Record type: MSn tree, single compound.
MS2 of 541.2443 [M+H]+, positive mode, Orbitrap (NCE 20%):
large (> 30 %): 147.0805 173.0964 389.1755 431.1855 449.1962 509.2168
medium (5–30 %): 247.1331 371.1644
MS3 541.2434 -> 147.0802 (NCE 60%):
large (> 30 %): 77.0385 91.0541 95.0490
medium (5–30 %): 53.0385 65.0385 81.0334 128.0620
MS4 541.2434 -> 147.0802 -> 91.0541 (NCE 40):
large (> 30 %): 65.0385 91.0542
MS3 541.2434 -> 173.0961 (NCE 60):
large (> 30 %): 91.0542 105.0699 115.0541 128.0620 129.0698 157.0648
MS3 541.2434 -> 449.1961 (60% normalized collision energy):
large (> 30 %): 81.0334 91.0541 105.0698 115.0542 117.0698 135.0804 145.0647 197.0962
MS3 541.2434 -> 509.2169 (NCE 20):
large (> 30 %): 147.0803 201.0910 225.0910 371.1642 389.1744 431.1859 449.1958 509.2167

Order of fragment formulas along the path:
C30H37O9+ -(C20H26O8)-> C10H11O+ -(C3H4O)-> C7H7+
C30H37O9+ -(C18H24O8)-> C12H13O+
C30H37O9+ -(C3H8O3)-> C27H29O6+
C30H37O9+ -(CH4O)-> C29H33O8+
1. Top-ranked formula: C30H36O9
2. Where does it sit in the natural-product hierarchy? Terpenoids; Triterpenoids
3. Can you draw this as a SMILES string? C12C(OC(C)=O)C3OC4CC(c5ccoc5)C(C)=C4C3(C)C(CC(=O)OC)C1(C)C(=O)C=CC2(C)C(=O)OC
4. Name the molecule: Nimbin
